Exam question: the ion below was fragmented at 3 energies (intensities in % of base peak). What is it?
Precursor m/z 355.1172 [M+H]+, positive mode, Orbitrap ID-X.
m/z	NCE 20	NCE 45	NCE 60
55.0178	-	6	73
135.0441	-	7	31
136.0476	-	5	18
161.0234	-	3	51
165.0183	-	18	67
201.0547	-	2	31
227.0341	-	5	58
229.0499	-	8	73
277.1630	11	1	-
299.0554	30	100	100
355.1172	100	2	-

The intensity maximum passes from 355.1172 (C20H19O6+) at low energy to 299.0554 (C16H11O6+) at high energy.
- From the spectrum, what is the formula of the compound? C20H18O6
- Chemical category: Phenylpropanoids and polyketides > Isoflavonoids
- To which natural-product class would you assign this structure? Shikimates and Phenylpropanoids / Isoflavonoids / Isoflavones
- Compound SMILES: C(C=C(C)C)c1c(O)cc(O)c2c(=O)c(-c3ccc(O)cc3O)coc12
- Identify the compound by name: 2,3-Dehydrokievitone
- List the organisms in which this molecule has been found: Phaseolus vulgaris, Lupinus luteus, Phaseolus lunatus, Glycyrrhiza inflata and 1 more
